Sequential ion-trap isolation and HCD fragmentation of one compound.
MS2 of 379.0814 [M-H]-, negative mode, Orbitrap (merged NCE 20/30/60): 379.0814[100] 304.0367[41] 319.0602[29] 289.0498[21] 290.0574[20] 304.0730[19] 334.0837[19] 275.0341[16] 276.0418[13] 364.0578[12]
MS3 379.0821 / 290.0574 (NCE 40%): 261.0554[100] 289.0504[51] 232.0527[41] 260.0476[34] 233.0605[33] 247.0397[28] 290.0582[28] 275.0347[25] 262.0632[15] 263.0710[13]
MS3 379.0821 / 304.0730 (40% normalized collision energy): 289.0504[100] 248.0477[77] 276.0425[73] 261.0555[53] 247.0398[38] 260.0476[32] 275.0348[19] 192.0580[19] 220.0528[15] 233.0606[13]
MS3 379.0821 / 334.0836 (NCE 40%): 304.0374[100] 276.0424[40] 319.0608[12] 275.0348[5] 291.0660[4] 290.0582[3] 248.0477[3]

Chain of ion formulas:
C21H15O7-, minus C3H5O3 gives C18H10O4-
C21H15O7-, minus C2H3O3 gives C19H12O4-
C21H15O7-, minus CHO2 gives C20H14O5-
1. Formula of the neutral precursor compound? C21H16O7
2. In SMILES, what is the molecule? COc1cc2c(O)c3c(c(-c4ccc5c(c4)OCO5)c2cc1OC)C(=O)OC3
3. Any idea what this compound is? Diphyllin
4. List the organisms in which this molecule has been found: Cleistanthus collinus, Justicia procumbens, Taiwania cryptomerioides, Haplophyllum vulcanicum and 15 more
